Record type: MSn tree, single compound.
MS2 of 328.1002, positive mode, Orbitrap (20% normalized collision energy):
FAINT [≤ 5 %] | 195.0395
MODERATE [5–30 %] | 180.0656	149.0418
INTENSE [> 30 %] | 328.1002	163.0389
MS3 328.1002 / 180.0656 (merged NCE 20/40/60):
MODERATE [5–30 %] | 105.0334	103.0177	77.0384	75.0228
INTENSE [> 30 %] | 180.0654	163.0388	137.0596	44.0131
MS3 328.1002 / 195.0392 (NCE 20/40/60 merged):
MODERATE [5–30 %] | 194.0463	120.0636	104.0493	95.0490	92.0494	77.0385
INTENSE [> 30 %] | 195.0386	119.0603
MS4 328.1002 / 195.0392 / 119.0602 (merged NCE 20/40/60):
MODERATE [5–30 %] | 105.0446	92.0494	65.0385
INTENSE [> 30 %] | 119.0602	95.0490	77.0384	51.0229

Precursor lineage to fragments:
C18H18NO3S+, minus C9H8S gives C9H10NO3+
- Which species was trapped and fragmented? [M+H-H2O]+
- Assigned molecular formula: C18H19NO4S
- Identify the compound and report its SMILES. COC(=O)c1ccc(C(=O)NCC2(O)CCCc3sccc32)cc1
